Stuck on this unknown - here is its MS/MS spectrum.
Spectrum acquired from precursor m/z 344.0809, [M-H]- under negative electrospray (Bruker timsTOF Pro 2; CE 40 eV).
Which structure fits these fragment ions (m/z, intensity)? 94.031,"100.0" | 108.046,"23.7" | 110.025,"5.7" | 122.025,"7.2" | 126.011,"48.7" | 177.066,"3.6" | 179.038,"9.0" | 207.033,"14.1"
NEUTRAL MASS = 345.0880
PRECURSOR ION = C17H15ClN3O3-
FORMULA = C17H16ClN3O3
SMILES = O=C(Cn1ccccc1=O)NC1CCN(c2cccc(Cl)c2)C1=O
